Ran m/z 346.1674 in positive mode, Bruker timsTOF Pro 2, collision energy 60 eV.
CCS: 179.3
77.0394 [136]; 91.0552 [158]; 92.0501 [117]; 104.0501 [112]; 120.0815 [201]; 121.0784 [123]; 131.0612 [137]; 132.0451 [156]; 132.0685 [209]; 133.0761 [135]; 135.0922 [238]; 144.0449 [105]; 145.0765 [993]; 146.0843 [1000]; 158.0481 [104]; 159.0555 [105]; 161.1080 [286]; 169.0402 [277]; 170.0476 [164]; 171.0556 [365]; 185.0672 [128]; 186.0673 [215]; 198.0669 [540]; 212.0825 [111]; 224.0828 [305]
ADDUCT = [M+H]+
FORMULA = C20H19N5O
FRAGMENTS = 224.0828 C13H10N3O+; 198.0669 C11H8N3O+; 171.0556 C10H7N2O+; 169.0402 C10H5N2O+; 161.1080 C10H13N2+; 146.0843 C9H10N2+; 145.0765 C9H9N2+; 135.0922 C8H11N2+
SMILES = Cc1nccc(C2CCCN(c3ncnc4c3oc3ccccc34)C2)n1
